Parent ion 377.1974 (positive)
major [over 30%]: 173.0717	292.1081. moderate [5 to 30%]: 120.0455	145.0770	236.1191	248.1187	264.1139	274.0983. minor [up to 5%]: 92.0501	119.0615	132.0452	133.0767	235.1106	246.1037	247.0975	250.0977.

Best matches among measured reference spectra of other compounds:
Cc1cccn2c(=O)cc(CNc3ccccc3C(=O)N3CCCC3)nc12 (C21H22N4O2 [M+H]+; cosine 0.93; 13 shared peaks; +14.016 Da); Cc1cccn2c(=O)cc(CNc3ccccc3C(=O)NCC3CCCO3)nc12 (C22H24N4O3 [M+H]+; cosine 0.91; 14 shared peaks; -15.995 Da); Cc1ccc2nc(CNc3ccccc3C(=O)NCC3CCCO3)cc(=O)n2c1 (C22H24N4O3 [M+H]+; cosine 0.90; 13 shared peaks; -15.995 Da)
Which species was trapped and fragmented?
[M+H]+
Anyone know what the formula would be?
C22H24N4O2
Label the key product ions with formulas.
292.1081 C17H14N3O2+, 274.0983 C17H12N3O+, 264.1139 C16H14N3O+, 248.1187 C16H14N3+, 236.1191 C15H14N3+, 173.0717 C10H9N2O+, 145.0770 C9H9N2+, 120.0455 C7H6NO+
2D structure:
Cc1cccn2c(=O)cc(CNc3ccccc3C(=O)N3CCCCC3)nc12
Instrument:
Bruker timsTOF Pro 2
Energy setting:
40 eV
CCS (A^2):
187.2
